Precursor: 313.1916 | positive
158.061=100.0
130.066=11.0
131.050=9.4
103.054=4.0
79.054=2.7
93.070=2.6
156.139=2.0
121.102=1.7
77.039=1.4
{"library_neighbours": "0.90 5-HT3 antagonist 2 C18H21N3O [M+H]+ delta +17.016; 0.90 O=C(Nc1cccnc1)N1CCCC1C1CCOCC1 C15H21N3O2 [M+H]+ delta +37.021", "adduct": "[M+H]+", "formula": "C19H24N2O2", "fragments": "158.061 C10H8NO+; 130.066 C9H8N+", "smiles": "O=c1[nH]cc(CNCC2(C3(O)CCC3)CCC2)c2ccccc12", "instrument": "Bruker timsTOF Pro 2", "collision_energy": "40 eV", "ccs": "178.8"}
